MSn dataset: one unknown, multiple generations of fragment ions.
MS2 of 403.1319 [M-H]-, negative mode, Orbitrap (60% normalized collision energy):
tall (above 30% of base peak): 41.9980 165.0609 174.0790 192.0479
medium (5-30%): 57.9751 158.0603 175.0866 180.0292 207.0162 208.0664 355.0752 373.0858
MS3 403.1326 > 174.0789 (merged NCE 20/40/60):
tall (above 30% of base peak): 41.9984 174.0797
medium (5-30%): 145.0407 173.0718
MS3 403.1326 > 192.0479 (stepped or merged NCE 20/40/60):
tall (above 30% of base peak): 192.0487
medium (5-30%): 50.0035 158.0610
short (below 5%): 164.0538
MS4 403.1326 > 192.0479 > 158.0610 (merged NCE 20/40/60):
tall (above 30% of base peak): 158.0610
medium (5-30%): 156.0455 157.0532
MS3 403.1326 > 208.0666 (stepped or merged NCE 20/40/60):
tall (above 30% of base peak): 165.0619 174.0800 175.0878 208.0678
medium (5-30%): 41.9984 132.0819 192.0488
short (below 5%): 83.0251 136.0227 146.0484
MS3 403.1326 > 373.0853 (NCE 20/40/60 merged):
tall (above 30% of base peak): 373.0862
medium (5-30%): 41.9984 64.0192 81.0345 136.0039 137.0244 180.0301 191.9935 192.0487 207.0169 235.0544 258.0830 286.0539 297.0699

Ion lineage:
C20H23N2O5S- -(C10H13NO4)-> C10H10NOS- -(H2S)-> C10H8NO-
C20H23N2O5S- -(C10H11O4)-> C10H12N2OS-
C20H23N2O5S- -(C2H6)-> C18H17N2O5S-
Formula	C20H24N2O5S
Smiles	COc1cc(C(=O)Nc2sc3c(c2C(N)=O)CCCCC3)cc(OC)c1OC
